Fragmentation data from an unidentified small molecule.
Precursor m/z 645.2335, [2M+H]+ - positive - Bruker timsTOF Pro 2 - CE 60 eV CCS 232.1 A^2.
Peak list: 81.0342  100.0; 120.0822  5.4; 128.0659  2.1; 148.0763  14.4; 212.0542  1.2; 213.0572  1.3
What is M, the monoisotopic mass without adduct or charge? 322.1129
Suggest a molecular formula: C16H16F2N2O3
What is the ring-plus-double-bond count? 9
Please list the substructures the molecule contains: amide; benzene ring; furan
Can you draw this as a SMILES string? c1cc(C(=O)NC)ccc1CN(Cc1ccco1)C(=O)C(F)F
